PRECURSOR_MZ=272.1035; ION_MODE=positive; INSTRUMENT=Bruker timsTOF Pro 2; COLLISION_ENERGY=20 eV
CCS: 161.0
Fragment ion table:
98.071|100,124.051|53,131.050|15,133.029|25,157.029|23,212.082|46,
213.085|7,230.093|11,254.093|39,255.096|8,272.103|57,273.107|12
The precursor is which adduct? [M+H]+
Calculate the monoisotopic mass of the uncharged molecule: 271.0957
Annotated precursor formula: C14H14N3O3+
Can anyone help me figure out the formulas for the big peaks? 212.082 C12H10N3O+; 124.051 C5H6N3O+; 98.071 C4H8N3+
m/z 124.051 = C5H6N3O+
The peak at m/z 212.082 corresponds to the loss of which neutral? C2H4O2
So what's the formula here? C14H13N3O3
Total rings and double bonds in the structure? 10
What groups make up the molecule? lactone; amide; benzene ring; pyrazole
Inferred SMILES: Cn1ccc(NC(=O)CC2OC(=O)c3ccccc32)n1
